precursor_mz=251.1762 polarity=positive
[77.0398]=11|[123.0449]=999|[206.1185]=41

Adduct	[M+H]+
Formula	C14H22N2O2
Fragments	206.1185 C12H16NO2+; 123.0449 C7H7O2+
Groups	amide, tertiary amine, piperidine, furan
Smiles	Cc1coc(C(=O)N2CCCC(N(C)C)C2)c1C
Instrument	Bruker timsTOF Pro 2
Collision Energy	40 eV
